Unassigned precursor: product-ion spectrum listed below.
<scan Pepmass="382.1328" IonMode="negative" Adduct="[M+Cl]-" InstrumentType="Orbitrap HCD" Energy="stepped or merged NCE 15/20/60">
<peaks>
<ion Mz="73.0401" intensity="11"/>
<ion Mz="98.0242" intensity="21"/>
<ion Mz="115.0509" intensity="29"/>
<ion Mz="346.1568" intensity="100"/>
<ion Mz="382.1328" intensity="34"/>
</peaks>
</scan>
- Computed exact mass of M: 347.1645
- Major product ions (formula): 346.1568 C18H21FN3O3-; 115.0509 C4H7N2O2-; 98.0242 C4H4NO2-
- What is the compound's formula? C18H22FN3O3
- Unsaturation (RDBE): 9
- SMILES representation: C1CN(C(=O)C(Cc2c[nH]c3cc(F)ccc23)NC(C)=O)CC1CO
